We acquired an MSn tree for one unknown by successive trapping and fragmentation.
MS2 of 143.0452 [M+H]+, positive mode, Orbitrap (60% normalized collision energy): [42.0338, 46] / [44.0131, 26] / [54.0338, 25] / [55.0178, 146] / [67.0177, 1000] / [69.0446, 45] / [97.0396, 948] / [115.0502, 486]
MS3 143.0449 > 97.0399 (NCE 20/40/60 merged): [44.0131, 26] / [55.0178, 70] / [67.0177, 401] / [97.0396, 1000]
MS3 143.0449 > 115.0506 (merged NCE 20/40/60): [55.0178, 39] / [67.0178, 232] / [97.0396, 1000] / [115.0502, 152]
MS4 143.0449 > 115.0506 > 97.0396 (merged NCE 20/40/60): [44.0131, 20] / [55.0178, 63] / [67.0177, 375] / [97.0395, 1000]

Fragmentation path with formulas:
C5H7N2O3+ -(CH2O2)-> C4H5N2O+
C5H7N2O3+ -(CO)-> C4H7N2O2+ -(H2O)-> C4H5N2O+
Q: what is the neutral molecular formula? C5H6N2O3. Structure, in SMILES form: C1C(=O)NN=C1CC(=O)O.
